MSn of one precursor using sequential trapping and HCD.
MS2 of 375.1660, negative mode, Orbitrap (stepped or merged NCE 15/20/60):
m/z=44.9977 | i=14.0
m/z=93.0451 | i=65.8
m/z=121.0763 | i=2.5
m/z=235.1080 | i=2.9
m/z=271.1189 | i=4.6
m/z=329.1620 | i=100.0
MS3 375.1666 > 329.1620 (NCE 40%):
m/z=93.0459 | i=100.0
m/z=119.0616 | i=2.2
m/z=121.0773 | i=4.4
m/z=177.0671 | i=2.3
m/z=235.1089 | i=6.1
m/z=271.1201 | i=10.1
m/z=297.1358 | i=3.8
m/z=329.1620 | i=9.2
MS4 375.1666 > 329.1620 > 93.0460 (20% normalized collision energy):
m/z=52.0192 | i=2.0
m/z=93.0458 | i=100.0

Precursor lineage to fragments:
C18H23N4O5- -(CH2O2)-> C17H21N4O3- -(C12H16N2O3)-> C5H5N2-
Question: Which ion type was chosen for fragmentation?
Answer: [M+HCOO]-
Question: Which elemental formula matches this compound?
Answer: C17H22N4O3
Question: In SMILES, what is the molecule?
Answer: COCCOc1cc(CNC(=O)C2CCc3nc[nH]c3C2)ccn1
